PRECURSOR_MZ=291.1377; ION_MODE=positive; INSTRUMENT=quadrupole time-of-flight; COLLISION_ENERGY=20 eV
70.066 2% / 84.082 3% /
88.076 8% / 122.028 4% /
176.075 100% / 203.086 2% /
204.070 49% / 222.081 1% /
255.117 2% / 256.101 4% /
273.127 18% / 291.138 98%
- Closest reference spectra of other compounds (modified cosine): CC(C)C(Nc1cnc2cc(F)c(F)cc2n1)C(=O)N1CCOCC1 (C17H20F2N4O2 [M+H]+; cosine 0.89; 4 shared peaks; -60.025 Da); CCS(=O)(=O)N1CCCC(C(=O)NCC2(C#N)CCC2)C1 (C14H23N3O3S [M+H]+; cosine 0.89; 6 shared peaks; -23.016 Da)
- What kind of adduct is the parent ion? [M+H]+
- Formulas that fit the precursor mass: C12H22N2O4S (+1.4 ppm), C12H20ClFN4O (-1.9 ppm), C8H21F2N4O3P (-5.2 ppm), C8H15F5N6 (+8.9 ppm), C12H19FN2O5 (+9.0 ppm); 29 CHNOPSFCl formulas within 10 ppm
- Proposed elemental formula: C12H22N2O4S
- What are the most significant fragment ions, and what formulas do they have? 273.127 C12H21N2O3S+; 256.101 C12H18NO3S+; 204.070 C8H14NO3S+; 176.075 C7H14NO2S+; 122.028 C3H8NO2S+; 88.076 C4H10NO+
- Do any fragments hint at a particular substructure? 84.082 = tetrahydropyridinium (piperidine type)
- Rings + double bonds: 3
- Top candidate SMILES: CCS(=O)(=O)N1CCCC(C(=O)NC2CC(O)C2)C1
- Compound: 1-(ethanesulfonyl)-N-[(1s,3s)-3-hydroxycyclobutyl]piperidine-3-carboxamide
